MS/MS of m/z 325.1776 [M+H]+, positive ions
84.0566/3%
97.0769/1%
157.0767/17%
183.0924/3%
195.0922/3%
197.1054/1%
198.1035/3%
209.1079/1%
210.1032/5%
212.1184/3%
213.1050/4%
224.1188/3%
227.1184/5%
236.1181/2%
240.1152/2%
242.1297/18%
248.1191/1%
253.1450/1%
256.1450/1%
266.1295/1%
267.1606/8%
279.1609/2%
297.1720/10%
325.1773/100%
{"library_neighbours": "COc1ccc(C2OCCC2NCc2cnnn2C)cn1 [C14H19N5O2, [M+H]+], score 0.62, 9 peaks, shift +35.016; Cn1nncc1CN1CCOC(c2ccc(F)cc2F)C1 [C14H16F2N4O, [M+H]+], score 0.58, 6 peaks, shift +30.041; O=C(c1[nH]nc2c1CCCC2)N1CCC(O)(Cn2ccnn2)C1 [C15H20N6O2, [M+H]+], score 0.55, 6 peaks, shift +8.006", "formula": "C17H20N6O", "smiles": "C1COC(c2ccnn2-c2ccccc2)C1NCc1cnnn1C", "name": "(2S,3S)-N-[(1-methyl-1H-1,2,3-triazol-5-yl)methyl]-2-(1-phenyl-1H-pyrazol-5-yl)oxolan-3-amine", "instrument": "Bruker timsTOF Pro 2", "collision_energy": "20 eV", "ccs": "169.3"}
